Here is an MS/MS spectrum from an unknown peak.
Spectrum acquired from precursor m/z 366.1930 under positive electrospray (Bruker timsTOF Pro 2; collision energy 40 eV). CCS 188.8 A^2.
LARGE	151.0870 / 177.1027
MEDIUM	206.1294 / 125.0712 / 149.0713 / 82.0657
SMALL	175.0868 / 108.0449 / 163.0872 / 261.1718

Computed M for [M+H]+: 366.1930 - 1.0073 = 365.1857
42 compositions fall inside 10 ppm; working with C20H23N5O2 (+1.5 ppm; RDBE 12).
Observed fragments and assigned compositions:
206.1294 C11H16N3O+, loss of C9H8N2O
177.1027 C10H13N2O+, loss of C10H11N3O
151.0870 C8H11N2O+, loss of C12H13N3O
149.0713 C8H9N2O+, loss of C12H15N3O
125.0712 C6H9N2O+, loss of C14H15N3O
Substructure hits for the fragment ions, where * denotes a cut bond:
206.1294 *CN1CCN(c2cc(OC)ccn2)CC1
177.1027 *CCN(CC*)c1cc(OC)ccn1
125.0712 *N(*)c1cc(OC)ccn1
Compound: COc1ccnc(N2CCN(Cc3nc4ccccc4c(=O)n3C)CC2)c1; Formula: C20H23N5O2
